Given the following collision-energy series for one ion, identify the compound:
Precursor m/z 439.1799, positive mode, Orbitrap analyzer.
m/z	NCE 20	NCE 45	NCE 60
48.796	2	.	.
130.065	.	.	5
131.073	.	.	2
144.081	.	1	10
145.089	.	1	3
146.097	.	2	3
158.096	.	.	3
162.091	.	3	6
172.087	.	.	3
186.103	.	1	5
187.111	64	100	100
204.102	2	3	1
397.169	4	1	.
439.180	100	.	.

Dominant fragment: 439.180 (C23H27N4O3S+) at low energy, 187.111 (C11H13N3+) at high energy.
{"adduct": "[M+H]+", "formula": "C23H26N4O3S", "smiles": "CC(=O)N1CCc2ccc(S(=O)(=O)Nc3cc(-c4cc(C)cc(C)c4)[nH]n3)cc2CC1"}
